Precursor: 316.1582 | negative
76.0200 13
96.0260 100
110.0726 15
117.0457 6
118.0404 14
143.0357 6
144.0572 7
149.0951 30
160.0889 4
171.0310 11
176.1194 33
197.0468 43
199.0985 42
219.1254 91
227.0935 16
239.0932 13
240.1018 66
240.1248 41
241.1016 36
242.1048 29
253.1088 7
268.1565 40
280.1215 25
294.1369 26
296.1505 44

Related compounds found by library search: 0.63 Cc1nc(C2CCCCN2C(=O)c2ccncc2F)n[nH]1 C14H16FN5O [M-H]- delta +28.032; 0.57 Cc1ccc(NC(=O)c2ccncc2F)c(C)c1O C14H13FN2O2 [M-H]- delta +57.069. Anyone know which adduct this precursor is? [M-H]-. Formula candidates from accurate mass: C16H20FN5O (+0.9 ppm), C18H24ClN3 (-1.3 ppm), C12H25F2NO6 (+1.5 ppm), C15H27NO4S (-1.9 ppm); 26 CHNOPSFCl formulas within 10 ppm. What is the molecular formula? C16H20FN5O. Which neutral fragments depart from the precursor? FH (hydrogen fluoride) to 296.1505. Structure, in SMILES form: c1(C(=O)N2CCCCC2c2n[nH]c(C(C)C)n2)ccncc1F. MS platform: Bruker timsTOF Pro 2. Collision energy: 40 eV. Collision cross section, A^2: 175.2.
